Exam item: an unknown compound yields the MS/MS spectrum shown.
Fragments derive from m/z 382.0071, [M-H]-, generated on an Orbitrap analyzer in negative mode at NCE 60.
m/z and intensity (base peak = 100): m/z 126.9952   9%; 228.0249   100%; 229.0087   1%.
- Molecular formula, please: C15H8ClF6NO2
- Structural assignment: O=C(Nc1cc(C(F)(F)F)cc(C(F)(F)F)c1)c1cc(Cl)ccc1O
